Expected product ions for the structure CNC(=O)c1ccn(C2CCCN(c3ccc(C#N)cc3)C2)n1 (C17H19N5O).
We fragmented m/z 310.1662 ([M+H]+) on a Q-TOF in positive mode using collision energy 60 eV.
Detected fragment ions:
102.0349:999 129.0460:930 130.0426:280 131.0615:260 142.0533:179 143.0610:482 155.0610:374 157.0768:263
Collision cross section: 177.9
